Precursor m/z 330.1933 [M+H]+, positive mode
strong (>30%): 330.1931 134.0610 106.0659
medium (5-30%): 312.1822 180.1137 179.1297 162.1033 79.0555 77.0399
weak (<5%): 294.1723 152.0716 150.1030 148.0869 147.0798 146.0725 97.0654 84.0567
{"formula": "C17H23N5O2", "precursor_ion": "C17H24N5O2+", "smiles": "Cc1ccc(C(=O)NCC2CC(c3nncn3C)CC2O)c(C)n1", "instrument": "Bruker timsTOF Pro 2", "collision_energy": "stepped 20/40/60 eV", "ccs": "174.0"}
